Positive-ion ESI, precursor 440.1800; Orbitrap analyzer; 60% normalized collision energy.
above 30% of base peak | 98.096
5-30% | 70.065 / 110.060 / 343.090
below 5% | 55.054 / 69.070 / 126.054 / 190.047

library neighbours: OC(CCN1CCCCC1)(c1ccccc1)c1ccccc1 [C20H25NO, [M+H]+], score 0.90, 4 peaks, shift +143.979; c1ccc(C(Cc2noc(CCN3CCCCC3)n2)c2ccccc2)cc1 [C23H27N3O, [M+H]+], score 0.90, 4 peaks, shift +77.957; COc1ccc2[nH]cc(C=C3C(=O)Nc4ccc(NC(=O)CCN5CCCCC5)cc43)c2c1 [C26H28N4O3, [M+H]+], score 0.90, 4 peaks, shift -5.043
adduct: [M+H]+
formula: C21H24F3N3O4
precursor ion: C21H25F3N3O4+
fragments: 343.090 C15H14F3N2O4+; 126.054 C6H8NO2+; 110.060 C6H8NO+; 98.096 C6H12N+; 70.065 C4H8N+; 55.054 C4H7+
smiles: COc1cn(CC(=O)Nc2ccc(OC(F)(F)F)cc2)c(CN2CCCCC2)cc1=O
